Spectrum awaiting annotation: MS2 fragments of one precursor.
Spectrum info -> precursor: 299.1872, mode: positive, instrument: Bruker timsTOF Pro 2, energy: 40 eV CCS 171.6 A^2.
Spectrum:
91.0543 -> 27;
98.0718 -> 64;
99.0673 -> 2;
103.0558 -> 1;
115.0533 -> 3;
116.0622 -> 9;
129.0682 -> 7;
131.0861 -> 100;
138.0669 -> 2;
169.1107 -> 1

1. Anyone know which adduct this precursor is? [M+H]+
2. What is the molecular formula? C17H22N4O
3. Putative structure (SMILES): C1(n2ncc(C)c2NC(=O)CNC)CCCc2ccccc21
